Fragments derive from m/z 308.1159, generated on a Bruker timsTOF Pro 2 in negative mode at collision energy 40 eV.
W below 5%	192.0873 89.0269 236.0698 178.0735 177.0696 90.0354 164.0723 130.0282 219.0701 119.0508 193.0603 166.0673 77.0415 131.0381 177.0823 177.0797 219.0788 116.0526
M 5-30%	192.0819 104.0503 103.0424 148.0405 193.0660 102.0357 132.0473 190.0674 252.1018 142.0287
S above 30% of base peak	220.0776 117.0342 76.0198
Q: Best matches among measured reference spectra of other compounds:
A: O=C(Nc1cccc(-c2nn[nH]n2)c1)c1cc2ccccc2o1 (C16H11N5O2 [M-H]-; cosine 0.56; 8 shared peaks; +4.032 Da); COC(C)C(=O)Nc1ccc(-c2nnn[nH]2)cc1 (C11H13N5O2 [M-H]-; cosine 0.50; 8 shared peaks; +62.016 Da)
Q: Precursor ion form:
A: [M-H]-
Q: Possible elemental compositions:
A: C10H20ClF4N3O (+0.2 ppm), C16H15N5O2 (+1.9 ppm), C8H16F5N5O2 (+2.5 ppm), C9H20N5O5P (+9.6 ppm); 33 CHNOPSFCl formulas within 10 ppm
Q: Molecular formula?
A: C16H15N5O2
Q: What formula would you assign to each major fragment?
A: 220.0776 C15H10NO-; 192.0819 C14H10N-; 117.0342 C8H5O-
Q: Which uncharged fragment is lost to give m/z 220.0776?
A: CH4N4O
Q: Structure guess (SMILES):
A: COC(C(=O)Nc1ccc(-c2nnn[nH]2)cc1)c1ccccc1
Q: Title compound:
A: 2-methoxy-2-phenyl-N-[4-(1H-1,2,3,4-tetrazol-5-yl)phenyl]acetamide
